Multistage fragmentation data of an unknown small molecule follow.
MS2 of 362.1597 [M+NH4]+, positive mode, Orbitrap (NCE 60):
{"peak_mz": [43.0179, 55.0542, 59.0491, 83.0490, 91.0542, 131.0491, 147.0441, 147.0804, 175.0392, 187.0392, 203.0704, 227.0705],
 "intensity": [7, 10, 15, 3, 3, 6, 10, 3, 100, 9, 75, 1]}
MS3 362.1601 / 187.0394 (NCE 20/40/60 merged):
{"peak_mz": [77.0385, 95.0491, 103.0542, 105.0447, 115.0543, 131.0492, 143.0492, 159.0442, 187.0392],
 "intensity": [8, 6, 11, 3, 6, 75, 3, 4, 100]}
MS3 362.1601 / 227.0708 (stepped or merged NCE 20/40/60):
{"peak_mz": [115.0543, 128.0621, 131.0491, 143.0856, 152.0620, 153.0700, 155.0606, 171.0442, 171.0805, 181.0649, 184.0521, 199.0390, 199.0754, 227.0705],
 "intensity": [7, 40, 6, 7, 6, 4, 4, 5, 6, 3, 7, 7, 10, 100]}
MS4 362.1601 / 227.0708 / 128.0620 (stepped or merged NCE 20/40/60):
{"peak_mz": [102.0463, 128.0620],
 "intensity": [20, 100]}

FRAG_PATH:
C19H24NO6+, minus C8H17NO3 gives C11H7O3+
C19H24NO6+, minus C5H13NO3 gives C14H11O3+, minus C4H3O3 gives C10H8+
Formula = C19H20O6
Name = Qianhucoumarin A
Smiles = CC=C(C)C(=O)OC1c2c(ccc3ccc(=O)oc23)OC(C)(C)C1O
